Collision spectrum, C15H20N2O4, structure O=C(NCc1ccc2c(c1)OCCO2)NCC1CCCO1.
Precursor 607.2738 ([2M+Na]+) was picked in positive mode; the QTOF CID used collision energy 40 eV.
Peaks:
102.0922 9 (C5H12NO+)
109.0777 2 (C6H9N2+)
227.0808 7 (C13H11N2O2+)
315.1321 100 (C15H20N2NaO4+)
